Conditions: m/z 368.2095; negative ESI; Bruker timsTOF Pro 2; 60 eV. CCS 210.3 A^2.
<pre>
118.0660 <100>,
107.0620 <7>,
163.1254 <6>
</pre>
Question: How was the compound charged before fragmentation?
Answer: [M-H]-
Question: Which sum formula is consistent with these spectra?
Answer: C20H27N5O2
Question: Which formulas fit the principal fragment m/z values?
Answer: 163.1254 C10H15N2-, 118.0660 C8H8N-, 107.0620 C6H7N2-
Question: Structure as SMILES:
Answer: CC(NC(=O)c1cc(C2CC2)nn1C(C)(C)C)c1ccc(NC(N)=O)cc1
